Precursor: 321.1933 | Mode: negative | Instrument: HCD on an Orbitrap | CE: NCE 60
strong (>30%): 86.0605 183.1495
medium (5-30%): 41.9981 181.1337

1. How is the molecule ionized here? [M-H]-
2. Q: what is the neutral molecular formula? C16H26N4O3
3. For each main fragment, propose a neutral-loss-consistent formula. 183.1495 C10H19N2O-; 86.0605 C4H8NO-; 41.9981 CNO-
4. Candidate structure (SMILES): Cc1noc(C)c1NC(=O)N1CCCC(CNC(=O)C(C)C)C1
